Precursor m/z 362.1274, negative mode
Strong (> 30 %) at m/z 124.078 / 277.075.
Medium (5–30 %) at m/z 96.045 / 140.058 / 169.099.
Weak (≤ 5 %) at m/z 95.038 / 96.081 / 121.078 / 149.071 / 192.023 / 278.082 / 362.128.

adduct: [M-H]-
neutral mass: 363.1350
candidate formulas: C18H22ClN3O3 (-0.8 ppm), C12H22F4N3O3P (+3.3 ppm), C16H18F5N3O (-6.4 ppm), C11H24F3N5OS2 (-7.6 ppm), C14H25F4NOS2 (+9.1 ppm); 86 CHNOPSFCl formulas within 10 ppm
formula: C18H22ClN3O3
fragments: 277.075 C14H14ClN2O2-, 169.099 C8H13N2O2-, 124.078 C7H10NO-
smiles: CCN(CC(=O)NC(C)C)C(=O)c1c(-c2ccccc2Cl)noc1C
instrument: Bruker timsTOF Pro 2
collision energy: stepped 20/40/60 eV
ccs: 185.2
